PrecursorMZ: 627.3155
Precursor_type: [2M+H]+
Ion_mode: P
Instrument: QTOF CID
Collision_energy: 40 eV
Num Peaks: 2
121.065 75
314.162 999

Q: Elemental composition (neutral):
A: C16H19N5O2
Q: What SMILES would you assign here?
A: COc1cccc(CNC(=O)Nc2nn(C(C)C)cc2C#N)c1
